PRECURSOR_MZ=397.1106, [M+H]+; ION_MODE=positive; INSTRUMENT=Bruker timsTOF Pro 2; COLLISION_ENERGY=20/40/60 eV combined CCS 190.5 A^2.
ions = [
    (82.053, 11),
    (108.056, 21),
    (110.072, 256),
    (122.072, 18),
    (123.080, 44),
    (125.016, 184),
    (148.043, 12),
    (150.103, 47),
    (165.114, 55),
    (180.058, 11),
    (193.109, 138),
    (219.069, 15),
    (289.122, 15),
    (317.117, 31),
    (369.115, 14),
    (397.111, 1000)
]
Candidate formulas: C17H21ClN4O3S (+2.6 ppm), C20H17FN4O2S (-5.8 ppm), C14H22ClF5N2OS (-7.1 ppm); 199 CHNOPSFCl formulas within 10 ppm. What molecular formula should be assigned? C17H21ClN4O3S. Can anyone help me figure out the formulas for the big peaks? 165.114 C8H13N4+; 150.103 C8H12N3+; 110.072 C5H8N3+. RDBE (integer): 9. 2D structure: Cn1nccc1N1CCCC(N(Cc2ccc(Cl)cc2)S(C)(=O)=O)C1=O.
